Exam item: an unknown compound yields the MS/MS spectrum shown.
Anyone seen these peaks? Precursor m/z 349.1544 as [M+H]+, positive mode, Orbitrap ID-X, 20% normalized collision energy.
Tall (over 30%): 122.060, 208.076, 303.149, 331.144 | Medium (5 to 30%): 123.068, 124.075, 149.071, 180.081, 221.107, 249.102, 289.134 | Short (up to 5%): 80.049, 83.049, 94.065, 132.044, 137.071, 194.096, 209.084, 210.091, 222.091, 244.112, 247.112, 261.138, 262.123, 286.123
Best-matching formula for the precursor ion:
C21H21N2O3+
Give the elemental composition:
C21H20N2O3
Unsaturation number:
13
Present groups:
amide; alcohol; benzene ring; furan
Report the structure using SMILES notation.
CC(=NNC(=O)C(O)(c1ccccc1)c1ccccc1)c1ccc(C)o1
